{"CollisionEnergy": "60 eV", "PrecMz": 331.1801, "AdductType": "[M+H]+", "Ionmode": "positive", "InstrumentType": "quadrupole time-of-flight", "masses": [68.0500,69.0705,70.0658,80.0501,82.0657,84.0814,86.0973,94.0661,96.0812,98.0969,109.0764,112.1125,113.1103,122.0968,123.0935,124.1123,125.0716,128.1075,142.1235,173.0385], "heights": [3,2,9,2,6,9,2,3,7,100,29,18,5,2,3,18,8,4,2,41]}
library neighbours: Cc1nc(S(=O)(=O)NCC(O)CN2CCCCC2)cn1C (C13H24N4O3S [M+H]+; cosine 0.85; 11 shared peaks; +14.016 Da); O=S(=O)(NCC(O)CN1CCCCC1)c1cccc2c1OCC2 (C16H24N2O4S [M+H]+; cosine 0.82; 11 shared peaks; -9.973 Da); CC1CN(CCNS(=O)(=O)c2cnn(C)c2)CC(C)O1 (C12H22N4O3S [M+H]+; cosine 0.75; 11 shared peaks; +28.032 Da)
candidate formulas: C14H26N4O3S (+0.8 ppm), C9H21F3N8O2 (-3.4 ppm), C11H25ClF2N6O (-5.5 ppm); 34 CHNOPSFCl formulas within 10 ppm
formula: C14H26N4O3S
groups: alcohol; tertiary amine; sulfonamide; piperidine; pyrazole
smiles: Cc1nn(C)c(C)c1S(=O)(=O)NCC(O)CN1CCCCC1
name: N-[(2S)-2-hydroxy-3-(piperidin-1-yl)propyl]-1,3,5-trimethyl-1H-pyrazole-4-sulfonamide
